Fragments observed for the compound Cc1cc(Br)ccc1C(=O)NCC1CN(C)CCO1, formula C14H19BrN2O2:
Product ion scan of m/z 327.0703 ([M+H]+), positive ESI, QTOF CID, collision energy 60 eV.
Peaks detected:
mz,intensity,formula
89.0387,46,C7H5+
90.0465,100,C7H6+
168.9657,86,C7H6Br+
196.9606,22,C8H6BrO+
CCS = 176.7
